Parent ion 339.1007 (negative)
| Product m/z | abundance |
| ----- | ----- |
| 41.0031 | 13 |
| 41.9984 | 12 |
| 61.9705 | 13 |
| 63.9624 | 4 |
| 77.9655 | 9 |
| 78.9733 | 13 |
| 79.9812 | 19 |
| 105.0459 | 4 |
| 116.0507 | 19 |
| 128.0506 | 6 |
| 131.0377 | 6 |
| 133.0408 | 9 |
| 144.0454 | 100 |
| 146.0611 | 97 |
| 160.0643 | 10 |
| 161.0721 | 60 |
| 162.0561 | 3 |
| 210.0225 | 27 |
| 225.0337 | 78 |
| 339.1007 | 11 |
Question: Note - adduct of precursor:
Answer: [M-H]-
Question: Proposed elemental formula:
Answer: C15H20N2O5S
Question: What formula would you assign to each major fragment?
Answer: 225.0337 C9H9N2O3S-, 146.0611 C9H8NO-, 144.0454 C9H6NO-
Question: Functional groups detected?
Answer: carboxylic acid; lactam; sulfonamide; benzene ring
Question: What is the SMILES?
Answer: CCCCC(NS(=O)(=O)c1ccc2c(c1)CCC(=O)N2)C(=O)O
Question: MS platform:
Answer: Orbitrap ID-X, MSn scans merged into one pseudo-MS2
Question: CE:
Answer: stepped or merged NCE 20/30/40/45/60
